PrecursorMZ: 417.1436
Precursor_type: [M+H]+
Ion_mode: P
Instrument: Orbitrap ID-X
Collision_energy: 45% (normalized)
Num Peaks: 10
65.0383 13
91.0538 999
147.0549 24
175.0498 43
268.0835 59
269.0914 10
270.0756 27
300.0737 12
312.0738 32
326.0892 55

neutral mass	416.1372
precursor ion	C24H21N2O5+
fragments	326.0892 C17H14N2O5+, 312.0738 C16H12N2O5+, 268.0835 C15H12N2O3+, 175.0498 C9H7N2O2+, 91.0538 C7H7+
diagnostic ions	91.0538 = benzyl/tropylium
formula	C24H20N2O5
rdbe	16
class	Organoheterocyclic compounds > Azoles > Pyrazoles
groups	ester, phenol, methoxy, benzene ring, pyrazole
smiles	COC(=O)c1ccc(Oc2cn[nH]c2-c2ccc(OCc3ccccc3)cc2O)cc1
